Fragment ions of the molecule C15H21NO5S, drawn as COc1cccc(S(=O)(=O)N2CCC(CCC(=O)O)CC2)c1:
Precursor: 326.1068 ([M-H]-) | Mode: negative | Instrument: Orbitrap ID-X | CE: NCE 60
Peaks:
63.9619 338
64.9697 130
79.9806 180
92.0262 469
107.0372 648
108.0212 220
109.0290 177
122.0606 298
138.0919 172
170.9987 732
171.0122 451
186.0223 999
